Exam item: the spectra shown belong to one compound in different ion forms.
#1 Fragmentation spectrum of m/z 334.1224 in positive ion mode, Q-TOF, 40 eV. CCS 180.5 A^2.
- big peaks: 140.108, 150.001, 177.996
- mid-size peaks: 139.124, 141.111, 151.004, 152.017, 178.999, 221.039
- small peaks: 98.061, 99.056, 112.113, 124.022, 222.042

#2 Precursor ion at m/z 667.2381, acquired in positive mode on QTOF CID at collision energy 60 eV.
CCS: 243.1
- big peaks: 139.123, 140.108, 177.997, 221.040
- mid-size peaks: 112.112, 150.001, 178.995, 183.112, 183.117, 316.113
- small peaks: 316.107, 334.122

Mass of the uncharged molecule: 333.1151 from 334.1224 as [M+H]+, 333.1154 from 667.2381 as [2M+H]+.
- what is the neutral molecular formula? C16H19N3O3S
- Annotate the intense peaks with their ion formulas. from the [2M+H]+ precursor, 183.112 C9H15N2O2+; 177.997 C8H4NO2S+; 150.001 C7H4NOS+; 140.108 C8H14NO+; 139.123 C8H15N2+
- Compound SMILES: C1(=O)CCCCCN1CCNC(=O)c1cnc(-c2ccco2)s1
